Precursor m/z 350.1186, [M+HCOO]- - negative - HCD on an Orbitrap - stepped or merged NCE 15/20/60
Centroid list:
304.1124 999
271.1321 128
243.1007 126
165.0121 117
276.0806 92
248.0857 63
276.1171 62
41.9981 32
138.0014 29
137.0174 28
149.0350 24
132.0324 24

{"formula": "C15H19N3O2S", "smiles": "CCC1(CNC(=O)c2cnc3c(c2)NC(=O)CS3)CCC1"}
